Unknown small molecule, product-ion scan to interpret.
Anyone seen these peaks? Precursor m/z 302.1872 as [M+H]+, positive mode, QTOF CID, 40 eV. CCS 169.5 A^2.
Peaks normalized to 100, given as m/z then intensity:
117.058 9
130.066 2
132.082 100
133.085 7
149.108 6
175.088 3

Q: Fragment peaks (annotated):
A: 149.108 C9H13N2+, 132.082 C9H10N+, 117.058 C8H7N+
Q: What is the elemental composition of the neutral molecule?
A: C17H23N3O2
Q: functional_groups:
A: urea; pyridine
Q: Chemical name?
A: 3-{6-oxaspiro[2.5]octan-1-yl}-1-[(8R)-5,6,7,8-tetrahydroquinolin-8-yl]urea
Q: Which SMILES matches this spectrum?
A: O=C(NC1CCCc2cccnc21)NC1CC12CCOCC2
